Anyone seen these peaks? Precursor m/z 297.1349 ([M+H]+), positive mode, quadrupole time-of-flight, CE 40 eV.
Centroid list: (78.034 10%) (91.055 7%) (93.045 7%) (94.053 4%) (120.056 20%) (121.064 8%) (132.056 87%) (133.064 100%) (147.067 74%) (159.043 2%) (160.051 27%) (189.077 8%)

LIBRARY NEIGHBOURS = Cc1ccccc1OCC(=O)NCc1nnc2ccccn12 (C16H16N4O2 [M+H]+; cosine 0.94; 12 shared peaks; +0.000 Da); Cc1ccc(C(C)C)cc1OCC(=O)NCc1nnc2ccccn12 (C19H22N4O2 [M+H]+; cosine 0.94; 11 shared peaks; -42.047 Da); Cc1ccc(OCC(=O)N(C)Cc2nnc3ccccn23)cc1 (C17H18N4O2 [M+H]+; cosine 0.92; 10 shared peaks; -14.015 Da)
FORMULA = C16H16N4O2
PRECURSOR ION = C16H17N4O2+
FRAGMENTS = 189.077 C9H9N4O+, 160.051 C8H6N3O+, 147.067 C7H7N4+, 133.064 C9H9O+, 132.056 C7H6N3+, 121.064 C8H9O+, 120.056 C6H6N3+, 91.055 C7H7+
SMILES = Cc1cccc(OCC(=O)NCc2nnc3ccccn23)c1
